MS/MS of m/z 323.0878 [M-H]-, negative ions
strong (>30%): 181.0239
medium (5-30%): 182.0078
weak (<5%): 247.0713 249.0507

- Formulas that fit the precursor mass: C11H20ClF3O5 (-0.2 ppm), C15H17FN2O3S (+2.1 ppm), C17H18ClFO3 (+6.9 ppm); 76 CHNOPSFCl formulas within 10 ppm
- Molecular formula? C15H17FN2O3S
- Parent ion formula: C15H16FN2O3S-
- Note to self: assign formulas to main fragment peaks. 181.0239 C8H6FN2S-
- Structure, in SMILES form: n1c(NC(=O)CC(C)CC(=O)OC)sc2ccc(F)c(C)c12
- MS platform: Bruker timsTOF Pro 2
- Collision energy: 40 eV
- CCS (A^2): 179.1
